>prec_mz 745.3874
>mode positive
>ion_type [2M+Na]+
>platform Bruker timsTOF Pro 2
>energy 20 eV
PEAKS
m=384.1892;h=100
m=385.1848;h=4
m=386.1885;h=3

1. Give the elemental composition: C19H27N3O4
2. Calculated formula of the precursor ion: C38H54N6NaO8+
3. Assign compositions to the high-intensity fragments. 384.1892 C19H27N3NaO4+
